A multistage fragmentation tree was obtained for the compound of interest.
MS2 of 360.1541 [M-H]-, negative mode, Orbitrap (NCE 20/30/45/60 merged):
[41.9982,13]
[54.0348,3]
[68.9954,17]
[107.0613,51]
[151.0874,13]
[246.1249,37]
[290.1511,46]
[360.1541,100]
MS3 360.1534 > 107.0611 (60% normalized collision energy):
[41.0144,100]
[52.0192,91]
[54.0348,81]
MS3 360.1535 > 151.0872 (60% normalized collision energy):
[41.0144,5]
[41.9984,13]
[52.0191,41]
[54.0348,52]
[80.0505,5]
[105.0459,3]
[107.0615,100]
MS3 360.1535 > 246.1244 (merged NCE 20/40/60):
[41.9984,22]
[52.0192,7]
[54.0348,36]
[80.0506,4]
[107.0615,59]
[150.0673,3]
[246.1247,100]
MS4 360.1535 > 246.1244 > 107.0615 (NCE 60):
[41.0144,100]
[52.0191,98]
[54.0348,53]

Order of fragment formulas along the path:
C16H21F3N3O3- -(C10H14F3NO3)-> C6H7N2-
C16H21F3N3O3- -(C8H10F3NO2)-> C8H11N2O-
C16H21F3N3O3- -(C3H5F3O)-> C13H16N3O2- -(C7H9NO2)-> C6H7N2-
Formula: C16H22F3N3O3
Elucidated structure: CC1Cc2c(C(=O)NC3CCC(O)(C(F)(F)F)CC3)n[nH]c2C(C)O1
